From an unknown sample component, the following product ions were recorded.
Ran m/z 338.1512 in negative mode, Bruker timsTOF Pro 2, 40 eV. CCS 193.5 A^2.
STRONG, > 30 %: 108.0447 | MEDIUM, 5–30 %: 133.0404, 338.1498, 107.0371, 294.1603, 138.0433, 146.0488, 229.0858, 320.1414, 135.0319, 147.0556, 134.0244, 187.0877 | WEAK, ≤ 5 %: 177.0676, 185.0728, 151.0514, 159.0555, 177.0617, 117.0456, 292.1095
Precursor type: [M-H]-. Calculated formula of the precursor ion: C19H20N3O3-. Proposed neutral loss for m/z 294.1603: CO2. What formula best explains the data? C19H21N3O3. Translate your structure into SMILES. C(=O)(NC1CCCN(Cc2ccccc2)C1=O)c1c(C)ccnc1O.
